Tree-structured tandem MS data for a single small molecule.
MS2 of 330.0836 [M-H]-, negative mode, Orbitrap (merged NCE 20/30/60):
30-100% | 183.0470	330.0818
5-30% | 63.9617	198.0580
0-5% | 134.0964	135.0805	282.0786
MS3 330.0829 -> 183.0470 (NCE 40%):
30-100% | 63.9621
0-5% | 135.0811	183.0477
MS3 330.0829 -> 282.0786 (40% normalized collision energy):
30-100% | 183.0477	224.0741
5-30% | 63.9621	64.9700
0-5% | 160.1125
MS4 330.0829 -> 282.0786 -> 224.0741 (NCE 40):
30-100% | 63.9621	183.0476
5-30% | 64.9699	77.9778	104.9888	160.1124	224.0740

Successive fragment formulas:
C14H20NO4S2- -(CH4S)-> C13H16NO4S- -(C2H2O2)-> C11H14NO2S-
- Which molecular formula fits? C14H21NO4S2
- Any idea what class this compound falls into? Amino acids, peptides, and analogues
- Structure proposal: CSCCC(NS(=O)(=O)c1ccc(C(C)C)cc1)C(=O)O
